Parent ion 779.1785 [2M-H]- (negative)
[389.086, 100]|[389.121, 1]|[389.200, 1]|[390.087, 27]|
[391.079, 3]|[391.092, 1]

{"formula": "C15H22N2O6S2", "rdbe": "6", "instrument": "Bruker timsTOF Pro 2", "collision_energy": "20 eV", "ccs": "252.9"}
